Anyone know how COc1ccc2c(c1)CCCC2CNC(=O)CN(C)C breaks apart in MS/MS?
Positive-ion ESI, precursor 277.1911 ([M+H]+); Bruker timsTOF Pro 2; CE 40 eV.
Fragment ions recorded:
175.1122 (100) (C12H15O+)
160.0891 (50) (C11H12O+)
146.0729 (26) (C10H10O+)
147.0807 (25) (C10H11O+)
121.0651 (18) (C8H9O+)
145.0656 (12) (C10H9O+)
105.0706 (9) (C8H9+)
133.0658 (7) (C9H9O+)
143.0867 (6) (C11H11+)
91.0542 (6) (C7H7+)
159.0800 (6) (C11H11O+)
128.0633 (5) (C10H8+)
